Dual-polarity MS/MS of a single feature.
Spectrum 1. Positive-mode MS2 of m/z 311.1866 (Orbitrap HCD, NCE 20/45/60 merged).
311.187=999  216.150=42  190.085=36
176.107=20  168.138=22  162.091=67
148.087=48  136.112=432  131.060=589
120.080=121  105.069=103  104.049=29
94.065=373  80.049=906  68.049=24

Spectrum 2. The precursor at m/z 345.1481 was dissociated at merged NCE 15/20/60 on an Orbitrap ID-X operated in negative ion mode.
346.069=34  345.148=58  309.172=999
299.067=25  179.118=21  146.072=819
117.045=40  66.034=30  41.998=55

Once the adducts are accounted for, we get 310.1793 from 311.1866 as [M+H]+, 310.1787 from 345.1481 as [M+Cl]-.
Which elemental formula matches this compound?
C18H22N4O
Assign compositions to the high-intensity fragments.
from the [M+H]+ precursor, 136.112 C9H14N+, 131.060 C8H7N2+, 120.080 C8H10N+, 94.065 C6H8N+, 80.049 C5H6N+
In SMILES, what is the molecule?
CC(C)CC(C(=O)NCc1nc2ccccc2[nH]1)n1cccc1
